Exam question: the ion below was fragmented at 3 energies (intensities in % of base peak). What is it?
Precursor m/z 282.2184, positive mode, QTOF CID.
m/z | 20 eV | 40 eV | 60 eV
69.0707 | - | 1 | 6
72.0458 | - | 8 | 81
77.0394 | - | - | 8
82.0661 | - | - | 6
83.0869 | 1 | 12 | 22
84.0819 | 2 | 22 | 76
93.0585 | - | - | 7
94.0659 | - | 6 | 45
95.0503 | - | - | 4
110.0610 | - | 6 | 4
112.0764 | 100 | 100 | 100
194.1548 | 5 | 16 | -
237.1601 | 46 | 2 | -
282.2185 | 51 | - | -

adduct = [M+H]+
formula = C15H27N3O2
smiles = CN(C)C(=O)N1CCC(C(=O)NC2CCCCC2)CC1
